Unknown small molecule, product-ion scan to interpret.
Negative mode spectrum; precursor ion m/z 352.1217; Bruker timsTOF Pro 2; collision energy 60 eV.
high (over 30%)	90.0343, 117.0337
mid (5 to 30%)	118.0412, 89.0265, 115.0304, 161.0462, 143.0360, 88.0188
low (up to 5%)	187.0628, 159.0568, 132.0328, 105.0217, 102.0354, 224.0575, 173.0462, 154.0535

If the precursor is [M-H]-, then M = 352.1217 + 1.0073 = 353.1290 Da.
Elemental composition C18H16FN5O2 (+0.5 ppm, RDBE 13), picked from 68 formulas within 10 ppm.
Fragment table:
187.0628 C9H7N4O-, loss of C9H8FNO
161.0462 C7H5N4O-, loss of C11H10FNO
143.0360 C7H3N4-, loss of C11H12FNO2
118.0412 C6H4N3-, loss of C12H11FN2O2
117.0337 C8H5O-, loss of C10H10FN5O
Assigned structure O=C(NC1CCN(Cc2ccc(F)cc2)C1=O)c1ccc2[nH]nnc2c1; molecular formula C18H16FN5O2.
